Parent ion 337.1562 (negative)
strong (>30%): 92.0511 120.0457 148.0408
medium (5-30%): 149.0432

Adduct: [M-H]-
Neutral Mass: 338.1630
Formula: C20H22N2O3
Smiles: Cc1cc(OC(C)c2ccccc2)ccc1NC(=O)C1CCC(=O)N1
Instrument: Bruker timsTOF Pro 2
Collision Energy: 60 eV
Ccs: 194.4
